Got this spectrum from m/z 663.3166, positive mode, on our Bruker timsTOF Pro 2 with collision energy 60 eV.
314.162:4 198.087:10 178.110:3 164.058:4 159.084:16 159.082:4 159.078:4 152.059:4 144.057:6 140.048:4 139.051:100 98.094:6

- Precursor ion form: [2M+H]+
- Anyone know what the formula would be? C17H21N3O4
- Annotate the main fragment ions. 198.087 C8H12N3O3+, 144.057 C8H6N3+, 139.051 C6H7N2O2+
- What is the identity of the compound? 1-(5-methoxy-1-methyl-1H-pyrazole-3-carbonyl)-5-(3-methoxyphenyl)pyrrolidin-3-ol
- Write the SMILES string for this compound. c1(OC)cc(C(=O)N2CC(O)CC2c2cccc(OC)c2)nn1C
